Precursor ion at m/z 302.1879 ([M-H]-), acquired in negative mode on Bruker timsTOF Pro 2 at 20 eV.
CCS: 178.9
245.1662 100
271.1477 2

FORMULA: C17H25N3O2
RDBE: 7
SMILES: C(NC(=O)CNC(=O)NC)C1(Cc2ccccc2)CCCC1
